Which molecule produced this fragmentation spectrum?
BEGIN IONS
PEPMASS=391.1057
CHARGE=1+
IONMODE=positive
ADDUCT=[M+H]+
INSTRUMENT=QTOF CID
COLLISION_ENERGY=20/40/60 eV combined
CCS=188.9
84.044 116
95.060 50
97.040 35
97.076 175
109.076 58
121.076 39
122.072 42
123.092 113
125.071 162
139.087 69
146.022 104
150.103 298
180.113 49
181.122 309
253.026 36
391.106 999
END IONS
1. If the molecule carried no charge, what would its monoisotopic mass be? 390.0973
2. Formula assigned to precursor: C15H18F3N4O3S+
3. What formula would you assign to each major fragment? 150.103 C8H12N3+; 146.022 C6H3F3N+; 139.087 C7H11N2O+; 125.071 C6H9N2O+; 123.092 C7H11N2+; 109.076 C6H9N2+; 97.076 C5H9N2+; 84.044 C4H6NO+
4. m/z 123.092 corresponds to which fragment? C7H11N2+
5. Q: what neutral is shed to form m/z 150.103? C7H6F3NO3S
6. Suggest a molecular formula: C15H17F3N4O3S
7. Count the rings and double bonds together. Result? 8
8. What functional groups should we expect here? sulfonamide, pyridine, morpholine, pyrazole, trifluoromethyl
9. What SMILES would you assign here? CCn1cc(C2CN(S(=O)(=O)c3ccc(C(F)(F)F)nc3)CCO2)cn1
10. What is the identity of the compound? 2-(1-ethyl-1H-pyrazol-4-yl)-4-{[6-(trifluoromethyl)pyridin-3-yl]sulfonyl}morpholine
